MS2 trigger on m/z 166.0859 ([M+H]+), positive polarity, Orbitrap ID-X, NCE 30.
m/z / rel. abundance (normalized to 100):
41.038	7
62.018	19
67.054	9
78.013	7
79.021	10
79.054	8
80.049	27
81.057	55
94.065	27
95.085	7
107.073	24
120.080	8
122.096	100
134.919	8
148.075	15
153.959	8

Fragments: 122.096 C8H12N+, 81.057 C5H7N+, 80.049 C5H6N+
Formula: C9H11NO2
Groups: carboxylic acid
Name: 1-cyclopropyl-2-methyl-1H-pyrrole-3-carboxylic acid
Smiles: Cc1c(C(=O)O)ccn1C1CC1
